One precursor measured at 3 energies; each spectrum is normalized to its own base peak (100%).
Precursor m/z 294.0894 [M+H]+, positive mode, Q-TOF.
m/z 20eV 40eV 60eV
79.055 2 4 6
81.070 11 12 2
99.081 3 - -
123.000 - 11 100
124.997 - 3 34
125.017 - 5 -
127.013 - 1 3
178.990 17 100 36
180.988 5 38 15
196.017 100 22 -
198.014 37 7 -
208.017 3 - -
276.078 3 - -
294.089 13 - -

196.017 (C9H7ClNO2+) is most intense at low collision energy but is overtaken by 123.000 (C7H4Cl+) at high collision energy.
Best-fit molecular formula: C15H16ClNO3. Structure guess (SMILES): CC(CO)(NC(=O)c1oc2ccccc2c1Cl)C1CC1. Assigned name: 3-chloro-N-(2-cyclopropyl-1-hydroxypropan-2-yl)-1-benzofuran-2-carboxamide.
